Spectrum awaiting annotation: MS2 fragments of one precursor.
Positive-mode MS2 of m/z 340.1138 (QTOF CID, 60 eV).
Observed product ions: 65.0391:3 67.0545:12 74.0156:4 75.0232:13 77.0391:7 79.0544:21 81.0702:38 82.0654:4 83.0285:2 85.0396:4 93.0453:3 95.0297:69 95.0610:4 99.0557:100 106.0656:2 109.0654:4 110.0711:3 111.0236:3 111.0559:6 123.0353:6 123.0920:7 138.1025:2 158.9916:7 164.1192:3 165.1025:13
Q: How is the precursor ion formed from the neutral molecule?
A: [M+H]+
Q: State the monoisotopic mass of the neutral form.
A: 339.1053
Q: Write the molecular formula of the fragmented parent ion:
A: C15H19FN3O3S+
Q: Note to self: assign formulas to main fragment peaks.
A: 165.1025 C9H13N2O+, 158.9916 C6H4FO2S+, 99.0557 C4H7N2O+, 95.0297 C6H4F+, 81.0702 C6H9+, 79.0544 C6H7+, 75.0232 C6H3+, 67.0545 C5H7+
Q: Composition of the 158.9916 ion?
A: C6H4FO2S+
Q: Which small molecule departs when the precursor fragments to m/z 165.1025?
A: C6H6FNO2S
Q: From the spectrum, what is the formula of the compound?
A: C15H18FN3O3S
Q: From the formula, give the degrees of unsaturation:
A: 8
Q: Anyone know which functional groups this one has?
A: sulfonamide; benzene ring; aryl fluoride
Q: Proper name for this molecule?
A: 2-fluoro-N-[(1S,3R)-3-[(5-methyl-1,3,4-oxadiazol-2-yl)methyl]cyclopentyl]benzene-1-sulfonamide
Q: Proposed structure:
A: Cc1nnc(CC2CCC(NS(=O)(=O)c3ccccc3F)C2)o1
